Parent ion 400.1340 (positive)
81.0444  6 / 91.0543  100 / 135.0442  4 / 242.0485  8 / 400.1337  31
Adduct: [M+H]+
Candidate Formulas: C12H17F4N7O4 (-2.7 ppm), C18H24ClFN3O2P (-2.9 ppm), C12H23ClFN7O3S (+2.9 ppm), C20H21N3O4S (+3.6 ppm), C17H17N7O5 (-6.0 ppm); 149 CHNOPSFCl formulas within 10 ppm
Formula: C20H21N3O4S
Diagnostic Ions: 91.0543 = benzyl/tropylium
Rdbe: 12
Smiles: COC(=O)c1cccc(S(=O)(=O)N(C)Cc2cnn(Cc3ccccc3)c2)c1
Name: methyl 3-{[(1-benzyl-1H-pyrazol-4-yl)methyl](methyl)sulfamoyl}benzoate
Instrument: Bruker timsTOF Pro 2
Collision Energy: stepped 20/40/60 eV
Ccs: 189.6
